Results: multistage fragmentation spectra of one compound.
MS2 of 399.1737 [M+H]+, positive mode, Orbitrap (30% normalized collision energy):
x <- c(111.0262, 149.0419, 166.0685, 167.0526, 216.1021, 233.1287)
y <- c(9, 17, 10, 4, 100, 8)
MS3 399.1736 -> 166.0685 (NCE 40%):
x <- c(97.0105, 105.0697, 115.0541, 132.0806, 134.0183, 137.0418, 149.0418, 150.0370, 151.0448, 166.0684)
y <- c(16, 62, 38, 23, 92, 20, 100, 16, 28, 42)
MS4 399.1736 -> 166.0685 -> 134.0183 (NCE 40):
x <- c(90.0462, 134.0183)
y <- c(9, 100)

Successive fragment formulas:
C22H27N2O3S+ -(C13H15NO3)-> C9H12NS+ -(CH6N)-> C8H6S+
{"formula": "C22H26N2O3S", "smiles": "CC1(CNC(=O)c2ccc(CN3CCCCC3=O)cc2)OCCc2sccc21"}
